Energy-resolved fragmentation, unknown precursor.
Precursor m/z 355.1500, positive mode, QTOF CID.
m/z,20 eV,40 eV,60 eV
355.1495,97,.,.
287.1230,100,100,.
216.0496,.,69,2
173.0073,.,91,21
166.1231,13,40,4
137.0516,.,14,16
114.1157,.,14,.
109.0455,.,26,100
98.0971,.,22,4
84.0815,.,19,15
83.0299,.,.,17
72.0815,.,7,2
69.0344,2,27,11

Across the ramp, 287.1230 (C13H20FN2O2S+) is the base peak at the low end and 109.0455 (C7H6F+) at the high end.
Q: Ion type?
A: [M+H]+
Q: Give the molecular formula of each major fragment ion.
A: 287.1230 C13H20FN2O2S+, 216.0496 C9H11FNO2S+, 173.0073 C7H6FO2S+, 166.1231 C10H16NO+, 114.1157 C6H14N2+, 109.0455 C7H6F+, 98.0971 C6H12N+, 84.0815 C5H10N+
Q: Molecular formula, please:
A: C17H23FN2O3S
Q: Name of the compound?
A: 4-cyclopropanecarbonyl-1-(2-fluoro-6-methylbenzenesulfonyl)-2,2-dimethylpiperazine
Q: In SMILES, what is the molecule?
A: Cc1cccc(F)c1S(=O)(=O)N1CCN(C(=O)C2CC2)CC1(C)C
